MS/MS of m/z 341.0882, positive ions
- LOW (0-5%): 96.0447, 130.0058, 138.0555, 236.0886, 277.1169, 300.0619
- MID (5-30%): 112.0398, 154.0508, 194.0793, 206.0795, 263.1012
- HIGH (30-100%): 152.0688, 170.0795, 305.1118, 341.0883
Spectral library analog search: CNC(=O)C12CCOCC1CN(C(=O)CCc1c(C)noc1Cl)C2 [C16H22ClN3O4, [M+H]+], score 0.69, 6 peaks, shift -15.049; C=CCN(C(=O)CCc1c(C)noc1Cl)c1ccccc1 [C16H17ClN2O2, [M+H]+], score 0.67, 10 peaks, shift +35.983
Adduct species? [M+H]+
Possible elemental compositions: C16H18ClFN2OS (-0.9 ppm), C13H16ClF3N2O3 (+2.3 ppm), C12H8N10O3 (+8.3 ppm), C11H18F2N4O2S2 (-8.8 ppm); 101 CHNOPSFCl formulas within 10 ppm
Which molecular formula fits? C13H16ClF3N2O3
Elemental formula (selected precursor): C13H17ClF3N2O3+
Can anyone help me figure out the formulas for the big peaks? 305.1118 C13H16F3N2O3+; 277.1169 C12H16F3N2O2+; 263.1012 C11H14F3N2O2+; 206.0795 C9H11F3NO+; 194.0793 C8H11F3NO+; 170.0795 C6H11F3NO+; 152.0688 C6H9F3N+; 130.0058 C5H5ClNO+
Which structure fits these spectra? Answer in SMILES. c1(Cl)onc(C)c1CCC(=O)N1CCCC(O)(C(F)(F)F)C1
Which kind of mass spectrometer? Bruker timsTOF Pro 2
CE: 20 eV
CCS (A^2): 167.6
